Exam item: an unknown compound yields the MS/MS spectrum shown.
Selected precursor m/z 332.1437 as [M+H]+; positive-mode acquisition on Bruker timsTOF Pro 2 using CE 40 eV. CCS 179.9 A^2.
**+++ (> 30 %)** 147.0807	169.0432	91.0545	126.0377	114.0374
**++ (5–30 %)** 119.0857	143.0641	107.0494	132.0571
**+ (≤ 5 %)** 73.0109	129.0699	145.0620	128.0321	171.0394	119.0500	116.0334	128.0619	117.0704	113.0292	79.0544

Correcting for [M+H]+, the parent compound comes out at 332.1437 - 1.0073 = 331.1364 Da.
Accurate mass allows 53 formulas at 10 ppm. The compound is C17H21N3O2S (+2.9 ppm, 9 rings plus double bonds).
Annotated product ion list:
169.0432 C7H9N2OS+, loss of C10H13NO
147.0807 C10H11O+, loss of C7H11N3OS
143.0641 C6H11N2S+, loss of C11H11NO2
126.0377 C6H8NS+, loss of C11H14N2O2
119.0857 C9H11+, loss of C8H11N3O2S
114.0374 C5H8NS+, loss of C12H14N2O2
91.0545 C7H7+, loss of C10H15N3O2S; benzyl/tropylium
Substructures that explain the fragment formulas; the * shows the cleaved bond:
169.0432 *C(=O)NCCc1ncc(C)s1
147.0807 *C1CCCOc2ccccc21
143.0641 *NCCc1ncc(C)s1
126.0377 *CCc1ncc(C)s1
The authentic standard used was 3-[2-(5-methyl-1,3-thiazol-2-yl)ethyl]-1-(2,3,4,5-tetrahydro-1-benzoxepin-5-yl)urea, C17H21N3O2S, SMILES Cc1cnc(CCNC(=O)NC2CCCOc3ccccc32)s1.
No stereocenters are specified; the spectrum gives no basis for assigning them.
